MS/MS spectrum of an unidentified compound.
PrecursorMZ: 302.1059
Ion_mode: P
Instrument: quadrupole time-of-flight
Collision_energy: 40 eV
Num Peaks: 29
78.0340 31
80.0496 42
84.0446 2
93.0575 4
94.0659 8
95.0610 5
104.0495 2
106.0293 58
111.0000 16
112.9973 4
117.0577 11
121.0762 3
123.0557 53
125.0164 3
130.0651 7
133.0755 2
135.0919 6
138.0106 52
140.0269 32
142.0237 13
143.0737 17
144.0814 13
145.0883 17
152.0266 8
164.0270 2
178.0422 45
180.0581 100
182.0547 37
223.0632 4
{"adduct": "[M+H]+", "neutral_mass": "301.0982", "precursor_ion": "C16H17ClN3O+", "fragments": "180.0581 C10H11ClN+, 123.0557 C6H7N2O+, 106.0293 C6H4NO+", "formula": "C16H16ClN3O", "rdbe": "10", "groups": "amide, aniline nitrogen, benzene ring, pyridine, pyrrolidine, aryl chloride", "smiles": "O=C(NC1CCN(c2ccc(Cl)cc2)C1)c1ccncc1"}
